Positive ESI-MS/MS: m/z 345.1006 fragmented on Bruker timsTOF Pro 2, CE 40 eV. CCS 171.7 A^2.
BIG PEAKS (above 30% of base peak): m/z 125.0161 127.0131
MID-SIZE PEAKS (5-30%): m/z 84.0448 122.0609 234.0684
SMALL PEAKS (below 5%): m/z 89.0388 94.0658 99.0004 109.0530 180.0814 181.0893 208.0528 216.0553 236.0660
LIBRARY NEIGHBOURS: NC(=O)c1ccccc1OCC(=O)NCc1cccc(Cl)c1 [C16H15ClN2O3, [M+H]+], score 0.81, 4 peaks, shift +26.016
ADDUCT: [M+H]+
NEUTRAL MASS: 344.0928
FORMULA: C18H17ClN2O3
SMILES: O=C1CCC(C(=O)Nc2ccccc2OCc2cccc(Cl)c2)N1
